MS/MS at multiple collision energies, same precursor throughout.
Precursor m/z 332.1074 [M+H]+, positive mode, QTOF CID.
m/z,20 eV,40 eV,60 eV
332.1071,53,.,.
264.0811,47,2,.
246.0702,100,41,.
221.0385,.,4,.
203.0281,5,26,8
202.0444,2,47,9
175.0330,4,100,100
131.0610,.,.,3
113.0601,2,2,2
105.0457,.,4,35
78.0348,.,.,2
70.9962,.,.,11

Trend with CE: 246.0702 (C12H12N3OS+) dominant early, 175.0330 (C9H7N2S+) dominant late.
{"formula": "C16H17N3O3S", "smiles": "O=C(Cc1csc(-c2ccccn2)n1)NCCOC(=O)C1CC1"}
